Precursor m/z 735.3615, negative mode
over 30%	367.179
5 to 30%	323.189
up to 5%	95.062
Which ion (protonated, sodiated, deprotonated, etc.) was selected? [2M-H]-. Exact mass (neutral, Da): 368.1848. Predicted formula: C20H24N4O3. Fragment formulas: 367.179 C20H23N4O3-, 323.189 C19H23N4O-, 95.062 C5H7N2-. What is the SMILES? C1(C(=O)O)CC2CCCCC2N1C(=O)c1ccc(-n2nc(C)cc2C)nc1. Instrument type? Bruker timsTOF Pro 2. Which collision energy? 40 eV. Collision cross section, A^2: 267.7.
